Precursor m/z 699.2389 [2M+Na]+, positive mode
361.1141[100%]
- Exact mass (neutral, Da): 338.1242
- Chemical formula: C17H17F3N2O2
- MS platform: Bruker timsTOF Pro 2
- CE: 40 eV
- Collision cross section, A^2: 264.9
